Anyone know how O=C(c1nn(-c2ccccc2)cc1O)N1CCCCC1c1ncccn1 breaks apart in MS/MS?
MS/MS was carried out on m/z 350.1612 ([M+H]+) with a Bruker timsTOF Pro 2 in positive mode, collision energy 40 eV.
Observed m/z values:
81.045; 19%
84.081; 26%
104.050; 3%
164.119; 100%
187.051; 31%
Ion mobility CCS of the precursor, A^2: 183.6
